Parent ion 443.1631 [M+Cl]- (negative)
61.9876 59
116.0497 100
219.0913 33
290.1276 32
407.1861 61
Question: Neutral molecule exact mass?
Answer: 408.1950
Question: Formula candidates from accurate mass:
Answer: C17H30ClFN4O4 (-0.6 ppm), C12H27F3N6O6 (-1.8 ppm), C10H30ClFN10O2S (-2.3 ppm), C26H24N4O (-3.2 ppm), C15H30Cl2N8O (+4.3 ppm); 54 CHNOPSFCl formulas within 5 ppm
Question: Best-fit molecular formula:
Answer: C26H24N4O
Question: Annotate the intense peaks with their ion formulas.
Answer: 407.1861 C26H23N4O-; 219.0913 C15H11N2-; 116.0497 C8H6N-
Question: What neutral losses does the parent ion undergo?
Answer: ClH (hydrogen chloride) to 407.1861
Question: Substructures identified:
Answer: amide; benzene ring; indole; imidazole
Question: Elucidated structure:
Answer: O=C(CCn1ccc2ccccc21)NC(Cc1ccccc1)c1nc2ccccc2[nH]1
Question: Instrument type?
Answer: Orbitrap ID-X
Question: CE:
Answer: merged NCE 15/20/60
